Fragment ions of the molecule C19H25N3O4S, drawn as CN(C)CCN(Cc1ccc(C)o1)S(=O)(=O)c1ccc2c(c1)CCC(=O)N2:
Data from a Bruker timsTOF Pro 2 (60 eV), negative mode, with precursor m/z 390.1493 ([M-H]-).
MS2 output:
+++ (above 30% of base peak) at m/z 145.054 [C9H7NO-].
++ (5-30%) at m/z 161.050	144.046 [C9H6NO-].
+ (below 5%) at m/z 133.054 [C8H7NO-]	133.051.
CCS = 196.9
